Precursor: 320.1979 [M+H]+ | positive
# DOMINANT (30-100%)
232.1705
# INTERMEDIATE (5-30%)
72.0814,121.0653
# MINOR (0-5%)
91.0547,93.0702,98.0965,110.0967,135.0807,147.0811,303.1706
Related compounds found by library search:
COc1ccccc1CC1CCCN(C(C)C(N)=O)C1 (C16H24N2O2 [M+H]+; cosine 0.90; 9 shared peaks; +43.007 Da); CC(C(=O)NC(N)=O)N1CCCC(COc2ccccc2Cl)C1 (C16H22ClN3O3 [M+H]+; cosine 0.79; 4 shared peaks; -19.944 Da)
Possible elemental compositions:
C16H30ClNO3 (-2.5 ppm), C17H25N3O3 (+3.2 ppm), C14H26F5NO (-8.9 ppm); 17 CHNOPSFCl formulas within 10 ppm
Top-ranked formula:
C17H25N3O3
Precursor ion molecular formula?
C17H26N3O3+
Major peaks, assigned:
232.1705 C15H22NO+, 121.0653 C8H9O+, 72.0814 C4H10N+
What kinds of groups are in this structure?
amide; imide; methoxy; tertiary amine; urea; benzene ring; piperidine
Predicted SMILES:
COc1ccccc1CC1CCCN(C(C)C(=O)NC(N)=O)C1
Instrument:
Bruker timsTOF Pro 2
Collision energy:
40 eV
